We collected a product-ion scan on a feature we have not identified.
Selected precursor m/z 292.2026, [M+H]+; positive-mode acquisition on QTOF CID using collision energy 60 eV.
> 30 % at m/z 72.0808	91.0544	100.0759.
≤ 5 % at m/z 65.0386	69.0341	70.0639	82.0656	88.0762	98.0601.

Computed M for [M+H]+: 292.2026 - 1.0073 = 291.1953
Candidates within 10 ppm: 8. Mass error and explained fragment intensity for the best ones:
C9H25N9S -0.1 ppm, 64%
C16H25N3O2 +2.2 ppm, 100%
C9H22FN9O +7.5 ppm, 64%
Formula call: C16H25N3O2 | +2.2 ppm | RDBE 6
Product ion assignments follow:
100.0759 C5H10NO+, loss of C11H16N2O
98.0601 C5H8NO+, loss of C11H18N2O
91.0544 C7H7+, loss of C9H19N3O2; benzyl/tropylium
82.0656 C5H8N+, loss of C11H18N2O2
72.0808 C4H10N+, loss of C12H16N2O2
69.0341 C4H5O+, loss of C12H21N3O
65.0386 C5H5+, loss of C11H21N3O2
Substructure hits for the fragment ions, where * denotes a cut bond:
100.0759 *CC(C)(C)C(N)=O
98.0601 *CC(C)(C)C(N)=O
91.0544 *Cc1ccccc1
69.0341 *C(=O)C(*)(C)C
Identified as c1ccccc1CCC(C)NC(=O)NCC(C)(C)C(N)=O (molecular formula C16H25N3O2).
